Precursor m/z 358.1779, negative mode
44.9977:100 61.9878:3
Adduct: [M+HCOO]-
Formula: C18H23N3O2
Precursor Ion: C19H24N3O4-
Smiles: c12ccccc1N(C(=O)c1cn(C)nc1C(C)(C)C)CC2CO
Instrument: Orbitrap ID-X
Collision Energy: NCE 20%
